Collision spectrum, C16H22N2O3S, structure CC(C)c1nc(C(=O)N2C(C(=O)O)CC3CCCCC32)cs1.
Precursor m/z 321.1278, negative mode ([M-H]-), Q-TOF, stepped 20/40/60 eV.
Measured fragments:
208.0804 ... 1000 C11H14NOS-
277.1380 ... 260 C15H21N2OS-
303.1165 ... 103 C16H19N2O2S-
321.1274 ... 959 C16H21N2O3S-
